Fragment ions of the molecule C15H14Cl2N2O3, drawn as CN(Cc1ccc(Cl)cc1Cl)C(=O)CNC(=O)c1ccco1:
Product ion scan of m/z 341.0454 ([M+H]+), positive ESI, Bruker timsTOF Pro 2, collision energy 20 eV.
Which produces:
strong (>30%): 124.0392 152.0342 158.9760 190.0189
medium (5-30%): 95.0128
Ion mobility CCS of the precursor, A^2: 173.8
